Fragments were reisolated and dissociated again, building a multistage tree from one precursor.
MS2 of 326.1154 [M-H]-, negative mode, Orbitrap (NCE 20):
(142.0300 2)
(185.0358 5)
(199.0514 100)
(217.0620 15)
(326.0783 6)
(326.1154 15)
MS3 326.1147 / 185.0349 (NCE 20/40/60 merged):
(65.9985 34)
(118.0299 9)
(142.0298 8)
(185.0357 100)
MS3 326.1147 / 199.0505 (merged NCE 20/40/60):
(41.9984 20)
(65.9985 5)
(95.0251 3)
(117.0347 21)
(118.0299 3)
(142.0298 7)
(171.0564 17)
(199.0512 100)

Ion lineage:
C17H16N3O4-, minus C7H11NO2 gives C10H5N2O2-
C17H16N3O4-, minus C6H9NO2 gives C11H7N2O2-
- Which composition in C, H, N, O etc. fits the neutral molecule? C17H17N3O4
- Putative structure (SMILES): O=C(Cn1cnc2c(oc3ccccc32)c1=O)NC1CCOCC1
